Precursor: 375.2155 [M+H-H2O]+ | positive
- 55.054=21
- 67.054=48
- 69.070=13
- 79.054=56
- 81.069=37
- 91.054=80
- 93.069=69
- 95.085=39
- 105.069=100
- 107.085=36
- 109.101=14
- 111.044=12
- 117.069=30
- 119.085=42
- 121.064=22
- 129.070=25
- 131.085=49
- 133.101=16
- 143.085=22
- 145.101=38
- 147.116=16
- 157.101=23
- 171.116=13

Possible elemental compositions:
C22H32O6 (-2.8 ppm), C18H34ClFN4S (+2.8 ppm), C10H30ClFN10O3 (+3.3 ppm); 25 CHNOPSFCl formulas within 5 ppm
Empirical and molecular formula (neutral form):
C22H32O6
Q: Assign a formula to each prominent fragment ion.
105.069 C8H9+, 93.069 C7H9+, 91.054 C7H7+
Ring/double-bond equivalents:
7
Which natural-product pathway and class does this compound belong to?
Terpenoids > Diterpenoids > Colensane and Clerodane diterpenoids
What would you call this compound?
Blinin
Suggested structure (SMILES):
CC(=O)OCC12CCC(C)C(C)(CCC3=CC(=O)OC3)C1CC(O)C=C2CO
Reference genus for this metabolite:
Eschenbachia
MS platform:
Orbitrap ID-X
CE:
60% (normalized)
